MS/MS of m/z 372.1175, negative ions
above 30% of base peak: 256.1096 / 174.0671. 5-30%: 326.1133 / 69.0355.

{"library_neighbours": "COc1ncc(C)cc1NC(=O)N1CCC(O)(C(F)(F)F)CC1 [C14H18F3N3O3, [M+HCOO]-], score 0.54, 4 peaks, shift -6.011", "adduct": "[M+HCOO]-", "neutral_mass": "327.1195", "formula": "C15H16F3N3O2", "precursor_ion": "C16H17F3N3O4-", "rdbe": "8", "groups": "alcohol, benzene ring, piperidine, trifluoromethyl", "smiles": "Cc1ccc(-c2noc(N3CCC(O)(C(F)(F)F)CC3)n2)cc1", "instrument": "Bruker timsTOF Pro 2", "collision_energy": "stepped 20/40/60 eV", "ccs": "188.8"}
